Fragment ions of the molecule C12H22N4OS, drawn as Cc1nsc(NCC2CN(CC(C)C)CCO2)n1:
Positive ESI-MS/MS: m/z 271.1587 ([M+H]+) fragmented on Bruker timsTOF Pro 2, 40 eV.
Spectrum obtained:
74.006 | 134 / 74.060 | 213 [C3H8NO+] / 82.065 | 135 [C5H8N+] / 86.007 | 90 /
86.059 | 104 [C4H8NO+] / 100.077 | 246 [C5H10NO+] / 100.112 | 127 [C6H14N+] / 101.017 | 417 [C3H5N2S+] /
113.017 | 300 [C4H5N2S+] / 128.028 | 396 [C4H6N3S+] / 130.121 | 165 [C7H16NO+] / 131.026 | 76 /
142.123 | 97 [C8H16NO+] / 154.043 | 779 [C6H8N3S+] / 156.139 | 278 [C9H18NO+] / 172.055 | 999 [C6H10N3OS+]
Ion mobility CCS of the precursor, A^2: 157.8
